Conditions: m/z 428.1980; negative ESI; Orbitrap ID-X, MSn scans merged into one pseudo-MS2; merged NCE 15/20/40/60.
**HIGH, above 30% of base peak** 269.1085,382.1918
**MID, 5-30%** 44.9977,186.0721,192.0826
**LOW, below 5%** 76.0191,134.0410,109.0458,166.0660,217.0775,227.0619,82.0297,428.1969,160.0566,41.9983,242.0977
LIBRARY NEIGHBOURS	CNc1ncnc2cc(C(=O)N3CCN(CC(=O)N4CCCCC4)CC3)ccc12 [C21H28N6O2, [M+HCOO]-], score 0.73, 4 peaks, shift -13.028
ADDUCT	[M+HCOO]-
NEUTRAL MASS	383.2009
FORMULA	C22H26FN3O2
CLASS	Pyridines and derivatives / Phenylpyridines
SMILES	Cc1c(F)cc(C(=O)NC2CC2)cc1-c1ccc(C(=O)NCC(C)(C)C)cn1
NAME	Losmapimod
